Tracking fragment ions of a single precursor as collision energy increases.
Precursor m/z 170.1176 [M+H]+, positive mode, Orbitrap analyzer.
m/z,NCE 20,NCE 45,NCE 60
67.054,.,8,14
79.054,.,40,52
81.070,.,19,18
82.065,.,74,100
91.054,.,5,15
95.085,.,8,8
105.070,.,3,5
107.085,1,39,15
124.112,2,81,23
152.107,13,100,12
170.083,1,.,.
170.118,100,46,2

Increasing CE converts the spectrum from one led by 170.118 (C9H16NO2+) to one led by 82.065 (C5H8N+).
- MolecularFormula: C9H15NO2
- Enter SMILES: O=C(O)C1CCC2CCNC2C1
